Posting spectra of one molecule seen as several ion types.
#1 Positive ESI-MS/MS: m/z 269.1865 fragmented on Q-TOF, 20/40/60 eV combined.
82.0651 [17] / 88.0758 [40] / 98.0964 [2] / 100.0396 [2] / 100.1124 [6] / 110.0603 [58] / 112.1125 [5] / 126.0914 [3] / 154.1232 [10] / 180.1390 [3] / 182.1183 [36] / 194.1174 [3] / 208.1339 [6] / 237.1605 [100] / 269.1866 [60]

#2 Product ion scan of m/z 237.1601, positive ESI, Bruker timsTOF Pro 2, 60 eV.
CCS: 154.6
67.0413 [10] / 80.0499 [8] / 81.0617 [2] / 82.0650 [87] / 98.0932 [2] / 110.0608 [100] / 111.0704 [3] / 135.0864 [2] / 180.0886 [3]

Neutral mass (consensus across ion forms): 268.1792 from 269.1865 as [M+H]+; 268.1790 from 237.1601 as [M+H-CH3OH]+
Which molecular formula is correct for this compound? C14H24N2O3
Fragment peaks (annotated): from the [M+H-CH3OH]+ precursor, 110.0608 C6H8NO+, 82.0650 C5H8N+, 80.0499 C5H6N+, 67.0413 C4H5N+
Write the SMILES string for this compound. N1(C(=O)C2CC(=O)N(CCOC)C2)CCCC(C)C1
